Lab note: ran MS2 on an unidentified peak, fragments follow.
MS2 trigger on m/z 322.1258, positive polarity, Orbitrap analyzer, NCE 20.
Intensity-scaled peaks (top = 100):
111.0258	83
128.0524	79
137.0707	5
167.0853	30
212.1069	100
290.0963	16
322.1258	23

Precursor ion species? [M+H]+
Neutral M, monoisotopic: 321.1187
Major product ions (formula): 212.1069 C14H14NO+, 128.0524 C6H10NS+, 111.0258 C6H7S+
m/z 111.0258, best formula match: C6H7S+
Which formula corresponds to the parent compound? C20H19NOS
Unsaturation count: 12
Assigned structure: c1(CCNC(=O)Cc2ccc(-c3ccccc3)cc2)cccs1
Compound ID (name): 2-[1,1'-biphenyl]-4-yl-N-[2-(2-thienyl)ethyl]acetamide
